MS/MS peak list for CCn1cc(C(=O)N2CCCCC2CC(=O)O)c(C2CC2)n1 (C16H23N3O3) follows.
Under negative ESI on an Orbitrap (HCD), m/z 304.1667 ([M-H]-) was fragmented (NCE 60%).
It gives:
big peaks (> 30 %): 41.998, 106.053, 107.061.
